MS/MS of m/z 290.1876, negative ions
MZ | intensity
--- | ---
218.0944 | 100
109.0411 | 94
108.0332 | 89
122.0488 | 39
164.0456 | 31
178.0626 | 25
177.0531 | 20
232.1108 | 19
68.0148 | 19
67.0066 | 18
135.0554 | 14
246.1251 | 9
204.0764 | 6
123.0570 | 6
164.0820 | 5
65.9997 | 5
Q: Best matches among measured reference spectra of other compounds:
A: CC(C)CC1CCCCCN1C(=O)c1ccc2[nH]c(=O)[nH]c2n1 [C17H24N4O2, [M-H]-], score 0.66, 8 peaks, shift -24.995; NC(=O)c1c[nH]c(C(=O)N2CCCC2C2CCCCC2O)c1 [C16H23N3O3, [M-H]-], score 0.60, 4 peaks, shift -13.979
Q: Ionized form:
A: [M-H]-
Q: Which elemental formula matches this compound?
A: C16H25N3O2
Q: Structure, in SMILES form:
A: Cc1nc(C(=O)N2CCC(CCC(C)C)CC2)cc(=O)[nH]1
Q: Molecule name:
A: 2-methyl-6-[4-(3-methylbutyl)piperidine-1-carbonyl]-3,4-dihydropyrimidin-4-one
Q: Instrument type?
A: Bruker timsTOF Pro 2
Q: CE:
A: 60 eV
Q: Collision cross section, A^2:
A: 185.2
